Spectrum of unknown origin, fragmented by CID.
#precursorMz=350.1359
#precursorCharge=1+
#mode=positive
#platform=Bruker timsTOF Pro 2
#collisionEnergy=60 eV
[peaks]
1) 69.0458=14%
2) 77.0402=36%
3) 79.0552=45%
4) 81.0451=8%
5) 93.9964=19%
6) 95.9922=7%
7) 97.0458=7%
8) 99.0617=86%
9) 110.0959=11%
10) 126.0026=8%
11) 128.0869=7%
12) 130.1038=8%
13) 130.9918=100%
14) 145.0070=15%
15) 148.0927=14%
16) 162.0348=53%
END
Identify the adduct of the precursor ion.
[M+H]+
Computed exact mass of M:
349.1272
Formula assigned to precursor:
C14H22F2N3O3S+
Which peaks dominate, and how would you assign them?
145.0070 C4H5N2O2S+, 99.0617 C6H8F+, 93.9964 CH4NO2S+
What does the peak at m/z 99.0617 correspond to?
C6H8F+
Going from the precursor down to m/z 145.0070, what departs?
C10H17F2NO
Provide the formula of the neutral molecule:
C14H21F2N3O3S
What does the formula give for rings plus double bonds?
5
What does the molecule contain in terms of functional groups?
sulfonamide, pyrazole
Can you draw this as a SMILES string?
CN(C1CCC(F)(F)CC1)S(=O)(=O)c1cnn(C2CCOC2)c1
Molecule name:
N-(4,4-difluorocyclohexyl)-N-methyl-1-(oxolan-3-yl)-1H-pyrazole-4-sulfonamide
